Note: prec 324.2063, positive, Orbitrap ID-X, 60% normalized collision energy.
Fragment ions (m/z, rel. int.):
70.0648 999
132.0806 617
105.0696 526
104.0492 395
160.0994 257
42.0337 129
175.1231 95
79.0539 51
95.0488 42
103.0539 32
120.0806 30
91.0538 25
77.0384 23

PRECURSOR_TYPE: [M+H]+
Formula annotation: C20H25N3O
Calculate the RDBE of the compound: 10
Proposed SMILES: O=C(CN1CCN(c2ccccc2)CC1)NCc1ccc(C)cc1
